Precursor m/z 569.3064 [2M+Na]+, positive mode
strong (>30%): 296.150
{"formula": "C14H19N5O", "instrument": "Bruker timsTOF Pro 2", "collision_energy": "stepped 20/40/60 eV", "ccs": "241.5"}
